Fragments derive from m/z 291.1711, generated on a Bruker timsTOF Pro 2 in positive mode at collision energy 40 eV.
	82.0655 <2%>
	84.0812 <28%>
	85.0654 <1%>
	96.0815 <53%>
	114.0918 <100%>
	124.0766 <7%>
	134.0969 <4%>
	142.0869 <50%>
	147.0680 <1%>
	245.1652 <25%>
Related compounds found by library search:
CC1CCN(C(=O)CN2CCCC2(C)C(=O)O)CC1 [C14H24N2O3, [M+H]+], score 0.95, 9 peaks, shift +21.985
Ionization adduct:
[M+H]+
So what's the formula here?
C16H22N2O3
Give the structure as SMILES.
N(C(=O)CN1CCCC1(C)C(=O)O)c1cc(C)cc(C)c1
Identity:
1-{[(3,5-dimethylphenyl)carbamoyl]methyl}-2-methylpyrrolidine-2-carboxylic acid
